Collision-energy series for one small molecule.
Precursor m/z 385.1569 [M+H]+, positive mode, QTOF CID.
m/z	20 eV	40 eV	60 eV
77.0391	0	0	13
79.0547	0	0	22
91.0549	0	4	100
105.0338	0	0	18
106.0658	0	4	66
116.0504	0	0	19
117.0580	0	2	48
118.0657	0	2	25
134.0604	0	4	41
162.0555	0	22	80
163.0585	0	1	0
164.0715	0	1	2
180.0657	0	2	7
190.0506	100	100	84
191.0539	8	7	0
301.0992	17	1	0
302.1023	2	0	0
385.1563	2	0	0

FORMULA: C21H21FN2O4
SMILES: C(=O)(c1cccc(N2CCOC2=O)c1)N(c1cccc(F)c1)C1CCOCC1
